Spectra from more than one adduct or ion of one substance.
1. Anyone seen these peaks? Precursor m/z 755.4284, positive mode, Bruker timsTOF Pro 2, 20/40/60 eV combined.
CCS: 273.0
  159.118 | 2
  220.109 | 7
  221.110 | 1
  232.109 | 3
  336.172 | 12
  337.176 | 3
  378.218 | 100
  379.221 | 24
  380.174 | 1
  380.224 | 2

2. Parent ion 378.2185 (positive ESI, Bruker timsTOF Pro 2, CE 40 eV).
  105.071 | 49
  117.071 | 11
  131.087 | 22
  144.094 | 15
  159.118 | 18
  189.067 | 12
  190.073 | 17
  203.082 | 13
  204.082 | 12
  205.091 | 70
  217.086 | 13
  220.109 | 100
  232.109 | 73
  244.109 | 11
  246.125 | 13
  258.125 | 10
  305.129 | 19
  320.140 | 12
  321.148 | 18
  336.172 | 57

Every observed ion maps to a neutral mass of 377.2106 from 755.4284 as [2M+H]+; 377.2112 from 378.2185 as [M+H]+.
{"formula": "C23H27N3O2", "fragments": "from the [2M+H]+ precursor, 378.218 C23H28N3O2+; 336.172 C20H22N3O2+; 220.109 C11H14N3O2+", "smiles": "Cc1ccc(C2CC(C)N(C(=O)c3cc(C(C)C)nc4onc(C)c34)C2)cc1"}
